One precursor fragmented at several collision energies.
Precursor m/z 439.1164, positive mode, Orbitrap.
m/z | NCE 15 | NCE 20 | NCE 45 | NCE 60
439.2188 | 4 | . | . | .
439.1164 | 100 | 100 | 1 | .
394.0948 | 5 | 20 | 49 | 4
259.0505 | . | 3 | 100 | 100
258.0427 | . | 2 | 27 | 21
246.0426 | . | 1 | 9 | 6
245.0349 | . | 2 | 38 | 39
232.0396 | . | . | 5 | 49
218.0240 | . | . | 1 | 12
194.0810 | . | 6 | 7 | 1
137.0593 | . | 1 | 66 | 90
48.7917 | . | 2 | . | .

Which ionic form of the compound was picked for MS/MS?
[M+H]+
Q: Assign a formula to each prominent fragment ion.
394.0948 C21H17ClN3O3+; 258.0427 C13H9ClN3O+; 137.0593 C8H9O2+
Anyone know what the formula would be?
C22H19ClN4O4
Enter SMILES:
COc1cc(CNc2ccc(Cl)c(-c3nc4ncccc4o3)c2)ccc1OCC(N)=O
